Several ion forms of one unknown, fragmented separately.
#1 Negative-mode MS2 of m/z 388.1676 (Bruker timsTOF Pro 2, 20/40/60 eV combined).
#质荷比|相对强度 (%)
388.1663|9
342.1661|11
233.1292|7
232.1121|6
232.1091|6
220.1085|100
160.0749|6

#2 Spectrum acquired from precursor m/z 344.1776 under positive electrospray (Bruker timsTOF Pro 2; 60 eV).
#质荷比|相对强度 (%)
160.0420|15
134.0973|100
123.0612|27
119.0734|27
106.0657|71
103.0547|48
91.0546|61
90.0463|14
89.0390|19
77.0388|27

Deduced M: 343.1694 from 388.1676 as [M+HCOO]-, 343.1703 from 344.1776 as [M+H]+.
{"formula": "C19H22FN3O2", "fragments": "from the [M+HCOO]- precursor, 233.1292 C13H17N2O2-; 232.1091 C12H14N3O2-; 220.1085 C11H14N3O2-; 160.0749 C10H10NO-", "name": "N-ethyl-4-[({[2-(3-fluorophenyl)ethyl]carbamoyl}amino)methyl]benzamide", "smiles": "CCNC(=O)c1ccc(CNC(=O)NCCc2cccc(F)c2)cc1"}
